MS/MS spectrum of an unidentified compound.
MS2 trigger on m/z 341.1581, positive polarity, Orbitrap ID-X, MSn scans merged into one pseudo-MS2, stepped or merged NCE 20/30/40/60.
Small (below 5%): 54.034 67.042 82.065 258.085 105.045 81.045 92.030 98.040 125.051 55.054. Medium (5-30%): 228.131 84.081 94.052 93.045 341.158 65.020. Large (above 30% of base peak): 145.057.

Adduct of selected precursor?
[M+H]+
From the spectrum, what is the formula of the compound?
C16H19F3N4O
Predicted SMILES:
Fc1cccnc1OC1CCN(Cc2cnn(CC(F)F)c2)CC1
What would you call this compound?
2-[(1-{[1-(2,2-difluoroethyl)-1H-pyrazol-4-yl]methyl}piperidin-4-yl)oxy]-3-fluoropyridine
